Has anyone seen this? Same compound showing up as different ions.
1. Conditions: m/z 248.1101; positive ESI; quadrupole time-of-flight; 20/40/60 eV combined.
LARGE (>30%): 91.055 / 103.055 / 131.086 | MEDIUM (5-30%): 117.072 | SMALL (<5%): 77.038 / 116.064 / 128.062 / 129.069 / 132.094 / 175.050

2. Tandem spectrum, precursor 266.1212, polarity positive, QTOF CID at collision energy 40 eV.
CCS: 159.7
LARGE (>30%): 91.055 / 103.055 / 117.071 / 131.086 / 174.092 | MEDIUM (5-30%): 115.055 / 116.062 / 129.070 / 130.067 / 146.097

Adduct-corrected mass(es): 265.1134 from 248.1101 as [M+H-H2O]+; 265.1139 from 266.1212 as [M+H]+.
What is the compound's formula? C14H19NO2S. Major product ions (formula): from the [M+H]+ precursor, 174.092 C11H12NO+; 131.086 C10H11+; 117.071 C9H9+; 103.055 C8H7+; 91.055 C7H7+. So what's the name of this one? N-(2-methanesulfinylethyl)-1-phenylcyclobutane-1-carboxamide. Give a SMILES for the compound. C1CCC1(C(=O)NCCS(C)=O)c1ccccc1.
